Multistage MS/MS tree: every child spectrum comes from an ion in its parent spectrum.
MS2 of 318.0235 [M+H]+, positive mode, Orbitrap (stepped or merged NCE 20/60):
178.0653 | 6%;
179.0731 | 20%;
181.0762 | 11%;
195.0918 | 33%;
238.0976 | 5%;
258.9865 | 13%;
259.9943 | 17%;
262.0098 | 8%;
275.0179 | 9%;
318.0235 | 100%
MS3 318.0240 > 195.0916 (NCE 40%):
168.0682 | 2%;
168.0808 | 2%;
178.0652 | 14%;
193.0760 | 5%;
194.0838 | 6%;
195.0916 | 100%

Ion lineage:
C14H13BrN3O+ -(CH2BrNO)-> C13H11N2+
1. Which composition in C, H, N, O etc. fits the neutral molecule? C14H12BrN3O
2. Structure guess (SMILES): Nc1ncc(Br)cc1-c1ccc2c(c1)CCNC2=O
